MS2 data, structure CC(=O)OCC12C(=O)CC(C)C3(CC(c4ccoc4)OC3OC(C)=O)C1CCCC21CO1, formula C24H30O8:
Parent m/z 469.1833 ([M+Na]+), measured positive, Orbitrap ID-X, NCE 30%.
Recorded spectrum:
315.1206 100
409.1627 34
469.1838 5
